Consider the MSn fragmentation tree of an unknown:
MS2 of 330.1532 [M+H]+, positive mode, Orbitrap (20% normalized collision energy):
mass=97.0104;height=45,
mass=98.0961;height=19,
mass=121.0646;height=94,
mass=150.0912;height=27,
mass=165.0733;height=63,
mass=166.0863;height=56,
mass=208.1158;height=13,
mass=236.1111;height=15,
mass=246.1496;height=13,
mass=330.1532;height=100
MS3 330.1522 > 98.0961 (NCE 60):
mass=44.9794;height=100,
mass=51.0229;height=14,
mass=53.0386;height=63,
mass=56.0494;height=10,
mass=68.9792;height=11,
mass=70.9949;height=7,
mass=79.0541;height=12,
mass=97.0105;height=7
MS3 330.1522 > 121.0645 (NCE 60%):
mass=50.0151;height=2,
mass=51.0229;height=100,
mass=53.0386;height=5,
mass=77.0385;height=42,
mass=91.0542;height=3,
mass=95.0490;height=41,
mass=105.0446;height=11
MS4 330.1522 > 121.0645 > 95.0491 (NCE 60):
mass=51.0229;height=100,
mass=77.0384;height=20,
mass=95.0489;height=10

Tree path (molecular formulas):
C19H24NO2S+ -(C13H12O2S)-> C6H12N+
C19H24NO2S+ -(C11H15NOS)-> C8H9O+ -(C2H2)-> C6H7O+
{"formula": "C19H23NO2S", "smiles": "CC(Oc1ccccc1)C(=O)NCC1(c2ccsc2)CCCC1"}
